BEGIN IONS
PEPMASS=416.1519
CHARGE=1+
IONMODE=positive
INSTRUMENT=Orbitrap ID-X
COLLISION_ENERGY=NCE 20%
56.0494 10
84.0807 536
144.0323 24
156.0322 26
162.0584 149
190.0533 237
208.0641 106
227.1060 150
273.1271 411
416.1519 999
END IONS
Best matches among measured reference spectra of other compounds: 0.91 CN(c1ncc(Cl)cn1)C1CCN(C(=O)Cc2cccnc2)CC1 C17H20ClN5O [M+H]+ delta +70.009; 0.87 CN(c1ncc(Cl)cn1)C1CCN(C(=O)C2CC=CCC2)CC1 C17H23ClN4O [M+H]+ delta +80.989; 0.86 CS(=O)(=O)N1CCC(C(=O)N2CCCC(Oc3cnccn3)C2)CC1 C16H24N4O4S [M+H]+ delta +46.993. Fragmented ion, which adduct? [M+H]+. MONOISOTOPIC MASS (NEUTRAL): 415.1445. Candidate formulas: C17H26ClN5O3S (+0.3 ppm), C17H25F4NO4S (+1.4 ppm), C15H25N7O3S2 (-3.4 ppm); 77 CHNOPSFCl formulas within 5 ppm. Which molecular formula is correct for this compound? C17H26ClN5O3S. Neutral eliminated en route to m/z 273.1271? C5H6ClN3. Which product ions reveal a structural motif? 84.0807 = tetrahydropyridinium (piperidine type). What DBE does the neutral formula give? 7. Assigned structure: CN(c1ncc(Cl)cn1)C1CCN(C(=O)C2CCN(S(C)(=O)=O)CC2)CC1.
